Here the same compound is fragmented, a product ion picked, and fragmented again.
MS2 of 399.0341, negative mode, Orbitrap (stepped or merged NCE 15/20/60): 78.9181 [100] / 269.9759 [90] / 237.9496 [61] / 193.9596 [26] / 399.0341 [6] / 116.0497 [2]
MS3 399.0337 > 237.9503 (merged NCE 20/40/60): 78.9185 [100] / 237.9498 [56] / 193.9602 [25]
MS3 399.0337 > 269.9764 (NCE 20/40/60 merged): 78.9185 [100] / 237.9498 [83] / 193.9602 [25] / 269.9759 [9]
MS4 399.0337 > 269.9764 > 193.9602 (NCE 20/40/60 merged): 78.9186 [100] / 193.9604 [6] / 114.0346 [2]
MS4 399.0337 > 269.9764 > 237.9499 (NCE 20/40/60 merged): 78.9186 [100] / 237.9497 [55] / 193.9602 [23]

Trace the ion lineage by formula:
C19H16BrN2O3- -(C10H11NO)-> C9H5BrNO2-
C19H16BrN2O3- -(C9H7N)-> C10H9BrNO3- -(C2H4O3)-> C8H5BrN-
C19H16BrN2O3- -(C9H7N)-> C10H9BrNO3- -(CH4O)-> C9H5BrNO2-
What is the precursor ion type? [M-H]-. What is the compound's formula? C19H17BrN2O3. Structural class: Benzoic acids and derivatives. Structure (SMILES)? COC(=O)C(Cc1c[nH]c2ccccc12)NC(=O)c1ccc(Br)cc1.
